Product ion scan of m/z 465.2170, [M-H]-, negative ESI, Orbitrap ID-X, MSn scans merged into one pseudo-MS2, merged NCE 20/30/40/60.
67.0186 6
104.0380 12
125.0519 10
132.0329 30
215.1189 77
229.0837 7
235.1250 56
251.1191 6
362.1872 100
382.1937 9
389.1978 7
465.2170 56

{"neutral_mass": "466.2241", "formula": "C23H27FN8O2", "fragments": "235.1250 C13H16FN2O-; 229.0837 C10H9N6O-; 215.1189 C13H15N2O-; 125.0519 C6H6FN2-; 67.0186 C4H3O-", "groups": "amide; benzene ring; piperidine; aryl fluoride", "smiles": "O=C(Nc1ccc(F)c(NC(=O)C2CCCCC2)c1)C1CCN(c2ccc3nnnn3n2)CC1"}
